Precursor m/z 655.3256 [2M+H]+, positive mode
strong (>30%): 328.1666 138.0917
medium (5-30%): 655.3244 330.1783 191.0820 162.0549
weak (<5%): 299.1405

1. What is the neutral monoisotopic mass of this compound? 327.1583
2. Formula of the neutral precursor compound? C18H21N3O3
3. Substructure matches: amide; lactam; benzene ring
4. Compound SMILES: O=C1CC2(NC(=O)C3CNC(=O)c4ccccc43)CCCCC2N1
5. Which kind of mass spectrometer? Bruker timsTOF Pro 2
6. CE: stepped 20/40/60 eV
7. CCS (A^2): 241.7
